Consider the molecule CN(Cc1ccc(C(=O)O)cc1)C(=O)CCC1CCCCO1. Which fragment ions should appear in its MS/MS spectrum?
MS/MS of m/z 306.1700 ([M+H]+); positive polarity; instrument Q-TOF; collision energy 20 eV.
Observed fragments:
306.171 : 999 = C17H24NO4+
141.091 : 896 = C8H13O2+
123.081 : 178 = C8H11O+
97.065 : 160 = C6H9O+
166.087 : 157 = C9H12NO2+
135.044 : 106 = C8H7O2+
288.160 : 96 = C17H22NO3+
95.086 : 65 = C7H11+
CCS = 177.6
